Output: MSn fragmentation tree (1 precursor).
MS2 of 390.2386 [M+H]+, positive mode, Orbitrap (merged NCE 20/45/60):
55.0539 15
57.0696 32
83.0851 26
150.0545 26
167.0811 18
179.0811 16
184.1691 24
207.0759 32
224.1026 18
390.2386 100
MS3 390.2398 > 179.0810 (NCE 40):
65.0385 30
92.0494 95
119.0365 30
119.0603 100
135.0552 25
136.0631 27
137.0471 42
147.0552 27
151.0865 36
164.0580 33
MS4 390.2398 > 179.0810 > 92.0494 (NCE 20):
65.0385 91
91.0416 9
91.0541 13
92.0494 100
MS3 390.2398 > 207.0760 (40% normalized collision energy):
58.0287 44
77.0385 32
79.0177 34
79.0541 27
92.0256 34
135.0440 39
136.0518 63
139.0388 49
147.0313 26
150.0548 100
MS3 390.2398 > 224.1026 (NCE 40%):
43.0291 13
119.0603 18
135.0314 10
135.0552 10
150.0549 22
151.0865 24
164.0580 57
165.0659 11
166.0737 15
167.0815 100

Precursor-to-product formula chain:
C21H32N3O4+ -(C12H21NO2)-> C9H11N2O2+ -(C3H5NO2)-> C6H6N+
C21H32N3O4+ -(C11H21NO)-> C10H11N2O3+
C21H32N3O4+ -(C11H18O)-> C10H14N3O3+
formula	C21H31N3O4
smiles	COc1cc(C=NNC(=O)C2CCC(C(C)(C)C)CC2)ccc1OCC(N)=O
